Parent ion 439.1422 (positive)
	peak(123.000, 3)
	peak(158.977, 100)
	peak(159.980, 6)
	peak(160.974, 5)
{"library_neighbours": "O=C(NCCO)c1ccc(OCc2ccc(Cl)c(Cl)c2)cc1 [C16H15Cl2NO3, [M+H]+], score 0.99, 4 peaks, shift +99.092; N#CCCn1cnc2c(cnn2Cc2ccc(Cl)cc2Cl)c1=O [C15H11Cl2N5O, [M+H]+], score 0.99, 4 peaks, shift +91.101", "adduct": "[M+H]+", "neutral_mass": "438.1338", "candidate_formulas": "C19H24Cl2N6O2 (+2.6 ppm), C13H29F2N4O4PS2 (+3.0 ppm), C23H18N8S (-5.9 ppm), C15H30ClF2N2O4PS (+6.6 ppm), C10H25ClF2N10OS2 (+8.8 ppm); 258 CHNOPSFCl formulas within 10 ppm", "formula": "C19H24Cl2N6O2", "fragments": "158.977 C7H5Cl2+, 123.000 C7H4Cl+", "smiles": "O=C(NCc1n[nH]c(=O)[nH]1)N1CCCC2(CCN(Cc3ccc(Cl)c(Cl)c3)C2)C1", "instrument": "Bruker timsTOF Pro 2", "collision_energy": "60 eV", "ccs": "196.3"}
